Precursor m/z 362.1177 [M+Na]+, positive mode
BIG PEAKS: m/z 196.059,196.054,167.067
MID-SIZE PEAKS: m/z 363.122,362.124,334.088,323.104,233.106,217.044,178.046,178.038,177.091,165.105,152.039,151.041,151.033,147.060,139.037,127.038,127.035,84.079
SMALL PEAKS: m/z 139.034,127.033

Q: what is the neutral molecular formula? C17H19F2NO4
Enter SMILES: CC1CC(C(=O)NC2(c3ccc(F)cc3F)CCC2)OC1C(=O)O
Which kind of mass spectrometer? Bruker timsTOF Pro 2
Energy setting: 40 eV
Collision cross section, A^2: 181.8
